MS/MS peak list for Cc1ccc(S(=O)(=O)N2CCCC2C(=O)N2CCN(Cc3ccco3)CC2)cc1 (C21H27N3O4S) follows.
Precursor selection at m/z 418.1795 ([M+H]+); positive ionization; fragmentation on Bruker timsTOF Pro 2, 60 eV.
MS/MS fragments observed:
81.0336  100; 91.0545  76; 155.0170  13
